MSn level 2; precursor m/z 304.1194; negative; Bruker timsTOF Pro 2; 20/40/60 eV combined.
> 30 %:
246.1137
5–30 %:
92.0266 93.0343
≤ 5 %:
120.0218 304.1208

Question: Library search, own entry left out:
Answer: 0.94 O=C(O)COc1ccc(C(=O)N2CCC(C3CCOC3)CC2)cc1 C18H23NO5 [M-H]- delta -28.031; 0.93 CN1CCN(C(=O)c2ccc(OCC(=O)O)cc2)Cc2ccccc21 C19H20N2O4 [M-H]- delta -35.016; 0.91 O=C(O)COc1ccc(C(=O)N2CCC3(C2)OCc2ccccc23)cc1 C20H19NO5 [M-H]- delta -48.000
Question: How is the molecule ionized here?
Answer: [M-H]-
Question: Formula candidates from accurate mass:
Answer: C16H19NO5 (+1.2 ppm), C14H24FNOS2 (-5.4 ppm), C14H18F3NO3 (+9.2 ppm); 31 CHNOPSFCl formulas within 10 ppm
Question: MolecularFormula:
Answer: C16H19NO5
Question: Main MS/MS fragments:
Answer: 246.1137 C14H16NO3-; 93.0343 C6H5O-; 92.0266 C6H4O-
Question: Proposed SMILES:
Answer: c1cc(OCC(=O)O)ccc1C(=O)N1CCOCC2(CC2)C1
Question: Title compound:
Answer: 2-(4-{5-oxa-8-azaspiro[2.6]nonane-8-carbonyl}phenoxy)acetic acid
